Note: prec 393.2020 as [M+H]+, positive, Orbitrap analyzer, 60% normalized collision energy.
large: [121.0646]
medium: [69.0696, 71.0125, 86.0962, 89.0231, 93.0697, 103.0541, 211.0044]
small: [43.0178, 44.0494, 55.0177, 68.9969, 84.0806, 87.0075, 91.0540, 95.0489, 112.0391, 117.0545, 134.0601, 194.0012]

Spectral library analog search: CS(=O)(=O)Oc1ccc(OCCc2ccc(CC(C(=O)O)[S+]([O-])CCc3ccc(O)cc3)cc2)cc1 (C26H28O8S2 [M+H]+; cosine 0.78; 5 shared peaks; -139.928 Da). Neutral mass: 392.1947. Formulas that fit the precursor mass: C20H28N2O6 (0.0 ppm), C16H24F4N6O (-0.1 ppm), C21H32N2OS2 (-2.2 ppm), C15H31F3N2O4S (-2.4 ppm); 47 CHNOPSFCl formulas within 5 ppm. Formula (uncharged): C20H28N2O6. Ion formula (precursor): C20H29N2O6+. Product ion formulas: 121.0646 C8H9O+, 93.0697 C7H9+, 89.0231 C3H5O3+, 86.0962 C5H12N+, 71.0125 C3H3O2+. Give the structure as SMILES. CCOC(=O)C1OC1C(=O)NC(CC(C)C)C(=O)NCCc1ccc(O)cc1. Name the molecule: JPM-OEt.
